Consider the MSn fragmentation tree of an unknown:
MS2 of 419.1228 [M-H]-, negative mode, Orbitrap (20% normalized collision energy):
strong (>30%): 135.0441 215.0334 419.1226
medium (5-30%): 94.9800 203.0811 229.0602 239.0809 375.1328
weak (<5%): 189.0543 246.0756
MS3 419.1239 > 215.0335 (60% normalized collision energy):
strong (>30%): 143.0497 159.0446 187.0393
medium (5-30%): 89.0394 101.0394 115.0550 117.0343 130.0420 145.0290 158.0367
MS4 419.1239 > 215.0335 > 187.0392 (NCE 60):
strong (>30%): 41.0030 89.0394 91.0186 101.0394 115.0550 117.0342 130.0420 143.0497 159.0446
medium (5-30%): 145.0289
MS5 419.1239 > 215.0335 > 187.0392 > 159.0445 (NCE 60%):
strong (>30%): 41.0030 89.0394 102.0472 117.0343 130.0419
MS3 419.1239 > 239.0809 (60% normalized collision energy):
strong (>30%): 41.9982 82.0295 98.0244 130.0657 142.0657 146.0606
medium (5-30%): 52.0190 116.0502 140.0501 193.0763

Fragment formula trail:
C23H19N2O6- -(C11H12N2O2)-> C12H7O4- -(CO)-> C11H7O3- -(CO)-> C10H7O2-
1. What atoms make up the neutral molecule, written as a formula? C23H20N2O6
2. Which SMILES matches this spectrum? Cc1c(CC(=O)NC(Cc2c[nH]c3ccccc23)C(=O)O)c(=O)oc2cc(O)ccc12
3. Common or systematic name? EiM07-20340
